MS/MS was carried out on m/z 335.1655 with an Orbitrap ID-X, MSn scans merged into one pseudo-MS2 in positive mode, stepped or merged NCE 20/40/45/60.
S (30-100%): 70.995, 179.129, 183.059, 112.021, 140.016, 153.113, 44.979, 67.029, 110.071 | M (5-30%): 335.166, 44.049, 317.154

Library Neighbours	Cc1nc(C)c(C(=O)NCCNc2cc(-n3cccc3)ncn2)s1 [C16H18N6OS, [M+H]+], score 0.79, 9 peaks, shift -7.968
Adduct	[M+H]+
Formula	C15H22N6OS
Fragments	183.059 C8H11N2OS+; 179.129 C9H15N4+; 112.021 C5H6NS+
Groups	amide, thiazole, pyrimidine
Smiles	CCNc1cc(NCCNC(=O)c2sc(C)nc2C)nc(C)n1
